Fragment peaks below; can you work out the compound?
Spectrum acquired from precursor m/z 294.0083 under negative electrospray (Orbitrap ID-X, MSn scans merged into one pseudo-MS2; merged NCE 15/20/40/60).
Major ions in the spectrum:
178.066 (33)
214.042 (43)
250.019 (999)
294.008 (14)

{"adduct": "[M-H]-", "formula": "C14H11Cl2NO2", "smiles": "O=C(O)Cc1ccccc1Nc1c(Cl)cccc1Cl", "name": "diclofenac"}
